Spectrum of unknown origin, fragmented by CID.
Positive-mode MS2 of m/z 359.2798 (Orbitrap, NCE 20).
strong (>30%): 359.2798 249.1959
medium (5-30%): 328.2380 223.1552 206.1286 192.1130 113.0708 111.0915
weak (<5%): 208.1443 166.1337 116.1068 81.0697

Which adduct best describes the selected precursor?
[M+H]+
So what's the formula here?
C21H34N4O
Top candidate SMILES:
Cc1nn(C)c(C)c1C1C(NC2CCC3(CCCC3)CC2)CC(=O)N1C
